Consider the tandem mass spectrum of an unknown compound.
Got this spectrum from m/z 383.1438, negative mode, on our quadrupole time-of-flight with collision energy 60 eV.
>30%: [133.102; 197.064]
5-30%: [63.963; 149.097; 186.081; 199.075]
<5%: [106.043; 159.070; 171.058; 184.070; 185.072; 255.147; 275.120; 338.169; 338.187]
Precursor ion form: [M-H]-. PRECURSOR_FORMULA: C21H23N2O3S-. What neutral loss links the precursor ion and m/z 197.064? C11H10N2O. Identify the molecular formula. C21H24N2O3S. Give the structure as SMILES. c1cc(S(=O)(=O)Nc2ccc3[nH]c(CC)cc(=O)c3c2)ccc1CC(C)C.
